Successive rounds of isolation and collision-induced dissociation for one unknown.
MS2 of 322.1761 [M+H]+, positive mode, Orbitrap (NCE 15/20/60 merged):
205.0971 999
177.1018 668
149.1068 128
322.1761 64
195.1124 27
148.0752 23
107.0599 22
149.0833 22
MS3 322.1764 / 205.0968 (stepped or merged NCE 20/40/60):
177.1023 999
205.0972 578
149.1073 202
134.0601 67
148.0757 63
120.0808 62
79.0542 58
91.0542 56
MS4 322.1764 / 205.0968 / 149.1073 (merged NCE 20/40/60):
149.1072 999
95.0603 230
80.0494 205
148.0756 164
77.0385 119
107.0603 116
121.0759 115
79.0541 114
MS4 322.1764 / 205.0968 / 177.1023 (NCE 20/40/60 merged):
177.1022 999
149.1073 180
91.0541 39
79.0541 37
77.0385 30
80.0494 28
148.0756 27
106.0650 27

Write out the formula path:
C16H24N3O4+, minus C5H11NO2 gives C11H13N2O2+, minus C2O2 gives C9H13N2+
C16H24N3O4+, minus C5H11NO2 gives C11H13N2O2+, minus CO gives C10H13N2O+
Formula	C16H23N3O4
Smiles	CC(C)C(NC(=O)Cn1nc2c(cc1=O)CCCCC2)C(=O)O
